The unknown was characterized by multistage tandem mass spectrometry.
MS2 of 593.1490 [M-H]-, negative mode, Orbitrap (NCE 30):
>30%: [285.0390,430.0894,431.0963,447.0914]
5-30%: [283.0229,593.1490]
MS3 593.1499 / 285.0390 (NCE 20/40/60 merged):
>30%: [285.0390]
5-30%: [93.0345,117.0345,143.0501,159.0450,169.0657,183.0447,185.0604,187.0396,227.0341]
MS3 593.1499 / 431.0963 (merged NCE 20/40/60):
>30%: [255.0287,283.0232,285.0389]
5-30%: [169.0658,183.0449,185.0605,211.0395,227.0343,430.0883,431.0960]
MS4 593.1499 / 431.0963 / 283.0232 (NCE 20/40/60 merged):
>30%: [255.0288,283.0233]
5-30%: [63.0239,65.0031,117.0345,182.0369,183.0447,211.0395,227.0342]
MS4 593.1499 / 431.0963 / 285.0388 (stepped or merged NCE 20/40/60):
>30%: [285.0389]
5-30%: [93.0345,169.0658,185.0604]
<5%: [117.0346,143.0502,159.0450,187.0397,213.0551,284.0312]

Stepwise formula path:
C27H29O15-, minus C12H20O9 gives C15H9O6-
C27H29O15-, minus C6H10O5 gives C21H19O10-, minus C6H12O4 gives C15H7O6-
C27H29O15-, minus C6H10O5 gives C21H19O10-, minus C6H10O4 gives C15H9O6-
{"formula": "C27H30O15", "class": "Flavonoids / Flavonoid glycosides", "smiles": "CC1OC(Oc2cc(O)c3c(=O)c(OC4OC(CO)C(O)C(O)C4O)c(-c4ccc(O)cc4)oc3c2)C(O)C(O)C1O", "reported_from": "Vicia faba, Arabidopsis thaliana, Sinocrassula indica, Cleome droserifolia and others"}
